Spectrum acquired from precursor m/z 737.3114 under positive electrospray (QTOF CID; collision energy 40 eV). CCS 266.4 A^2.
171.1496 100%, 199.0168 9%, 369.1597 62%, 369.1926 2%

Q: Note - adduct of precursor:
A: [2M+H]+
Q: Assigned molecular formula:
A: C16H24N4O4S
Q: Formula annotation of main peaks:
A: 199.0168 C7H7N2O3S+, 171.1496 C9H19N2O+
Q: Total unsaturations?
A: 7
Q: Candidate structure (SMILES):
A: CS(=O)(=O)c1ccc(NC(=O)N2CCN(CC3CCCO3)CC2)cn1
